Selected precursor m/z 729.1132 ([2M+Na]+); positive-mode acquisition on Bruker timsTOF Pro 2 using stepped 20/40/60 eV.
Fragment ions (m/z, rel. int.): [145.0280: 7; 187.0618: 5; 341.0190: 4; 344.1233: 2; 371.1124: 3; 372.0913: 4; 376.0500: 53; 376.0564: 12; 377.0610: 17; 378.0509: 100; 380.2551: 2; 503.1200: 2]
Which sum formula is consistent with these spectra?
C16H20BrNO3
Assign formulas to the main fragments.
376.0500 C16H20BrNNaO3+
What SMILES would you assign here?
Cc1ccc(CC(=O)NC2CCC(C(=O)O)CC2)cc1Br
